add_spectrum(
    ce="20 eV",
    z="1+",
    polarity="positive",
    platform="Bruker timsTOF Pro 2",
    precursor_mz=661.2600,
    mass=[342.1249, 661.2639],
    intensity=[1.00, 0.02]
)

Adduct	[2M+Na]+
Neutral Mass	319.1354
Formula	C16H21N3O2S
Precursor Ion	C32H42N6NaO4S2+
Rdbe	8
